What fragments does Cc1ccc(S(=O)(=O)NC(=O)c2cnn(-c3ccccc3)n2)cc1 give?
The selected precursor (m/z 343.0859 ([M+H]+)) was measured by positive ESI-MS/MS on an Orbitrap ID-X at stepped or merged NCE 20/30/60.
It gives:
<peaks>
• 190.062 → 260
• 172.051 → 400 C9H6N3O+
• 171.067 → 125 C9H7N4+
• 155.016 → 999 C7H7O2S+
• 119.060 → 264
• 109.065 → 368
• 91.054 → 760 C7H7+
• 58.065 → 262
</peaks>
